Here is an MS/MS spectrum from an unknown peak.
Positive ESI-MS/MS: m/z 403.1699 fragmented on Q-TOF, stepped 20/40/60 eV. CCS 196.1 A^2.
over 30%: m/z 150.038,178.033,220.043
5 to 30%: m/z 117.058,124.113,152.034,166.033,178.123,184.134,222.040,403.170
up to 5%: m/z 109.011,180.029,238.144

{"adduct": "[M+H]+", "neutral_mass": "402.1613", "precursor_ion": "C21H27N2O4S+", "fragments": "220.043 C11H10NO2S+, 178.033 C9H8NOS+, 150.038 C8H8NS+", "formula": "C21H26N2O4S", "rdbe": "10", "groups": "ester; amide; lactam; methoxy; thioether; benzene ring; pyrrolidine", "smiles": "COC(=O)C1CC2CCCCC2N1C(=O)CCN1C(=O)CSc2ccccc21"}
